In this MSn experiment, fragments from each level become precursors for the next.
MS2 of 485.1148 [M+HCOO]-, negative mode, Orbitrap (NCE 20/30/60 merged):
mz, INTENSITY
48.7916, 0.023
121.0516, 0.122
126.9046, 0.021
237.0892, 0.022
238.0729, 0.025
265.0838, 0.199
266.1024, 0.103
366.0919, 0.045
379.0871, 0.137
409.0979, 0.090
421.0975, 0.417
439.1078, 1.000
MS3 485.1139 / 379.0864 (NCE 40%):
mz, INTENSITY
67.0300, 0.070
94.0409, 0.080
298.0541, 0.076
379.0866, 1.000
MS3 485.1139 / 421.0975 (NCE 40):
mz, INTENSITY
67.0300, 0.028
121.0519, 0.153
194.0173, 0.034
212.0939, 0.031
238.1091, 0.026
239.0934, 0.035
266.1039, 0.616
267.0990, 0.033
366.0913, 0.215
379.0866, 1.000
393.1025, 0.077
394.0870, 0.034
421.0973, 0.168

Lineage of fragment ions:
C22H19ClFN6O4-, minus CH4O3 gives C21H15ClFN6O-
FORMULA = C21H18ClFN6O2
CLASS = Pyrimidines and pyrimidine derivatives
NAME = Ravoxertinib
SMILES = Cn1nccc1Nc1nccc(-c2ccn(C(CO)c3ccc(Cl)c(F)c3)c(=O)c2)n1
